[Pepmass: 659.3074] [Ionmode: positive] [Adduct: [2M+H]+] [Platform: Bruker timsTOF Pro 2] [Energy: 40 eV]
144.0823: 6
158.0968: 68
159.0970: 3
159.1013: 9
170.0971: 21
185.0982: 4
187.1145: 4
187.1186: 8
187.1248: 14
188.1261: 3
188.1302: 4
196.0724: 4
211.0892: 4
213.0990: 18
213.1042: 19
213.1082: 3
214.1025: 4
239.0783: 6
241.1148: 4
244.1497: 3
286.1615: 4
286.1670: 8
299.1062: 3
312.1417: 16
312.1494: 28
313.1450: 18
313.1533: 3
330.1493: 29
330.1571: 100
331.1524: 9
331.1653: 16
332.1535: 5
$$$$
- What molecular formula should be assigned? C16H19N5O3
- Parent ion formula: C32H39N10O6+
- Write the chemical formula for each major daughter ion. 330.1571 C16H20N5O3+, 286.1670 C15H20N5O+, 187.1248 C12H15N2+
- Elucidated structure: CCNC(=O)N1CCc2c(cccc2-n2nnc(C(=O)O)c2C)C1
